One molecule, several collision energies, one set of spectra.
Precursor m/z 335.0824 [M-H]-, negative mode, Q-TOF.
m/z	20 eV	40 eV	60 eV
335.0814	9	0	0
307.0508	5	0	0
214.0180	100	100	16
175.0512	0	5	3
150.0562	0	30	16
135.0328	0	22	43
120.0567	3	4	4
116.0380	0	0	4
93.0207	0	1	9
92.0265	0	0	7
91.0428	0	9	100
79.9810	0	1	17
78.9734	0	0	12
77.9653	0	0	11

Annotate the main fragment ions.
214.0180 C8H8NO4S-, 79.9810 H2NO2S-, 78.9734 HNO2S-, 77.9653 NO2S-
Formula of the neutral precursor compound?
C14H16N4O4S
Report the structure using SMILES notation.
COC(=O)c1cccc(S(=O)(=O)NC2(c3nnc[nH]3)CCC2)c1
Substance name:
methyl 3-{[1-(4H-1,2,4-triazol-3-yl)cyclobutyl]sulfamoyl}benzoate
